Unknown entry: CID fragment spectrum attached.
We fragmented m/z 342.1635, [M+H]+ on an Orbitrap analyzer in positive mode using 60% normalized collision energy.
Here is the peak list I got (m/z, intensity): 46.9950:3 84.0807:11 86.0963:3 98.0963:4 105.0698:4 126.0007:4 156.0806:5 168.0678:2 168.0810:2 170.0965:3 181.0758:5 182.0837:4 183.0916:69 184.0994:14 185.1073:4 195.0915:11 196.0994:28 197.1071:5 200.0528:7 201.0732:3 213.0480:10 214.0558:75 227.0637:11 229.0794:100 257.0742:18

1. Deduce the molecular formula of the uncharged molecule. C19H23N3OS
2. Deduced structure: Cc1ccc(-c2ccc(SCC(=O)N3CCCCC3)nn2)c(C)c1
